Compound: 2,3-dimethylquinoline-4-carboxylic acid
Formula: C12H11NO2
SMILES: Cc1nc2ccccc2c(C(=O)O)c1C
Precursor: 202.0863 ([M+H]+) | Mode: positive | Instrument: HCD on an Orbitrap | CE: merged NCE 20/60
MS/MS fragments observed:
LARGE (30-100%): m/z 202.086
MEDIUM (5-30%): m/z 91.054,115.054,143.073,156.081,157.089,158.096,174.091
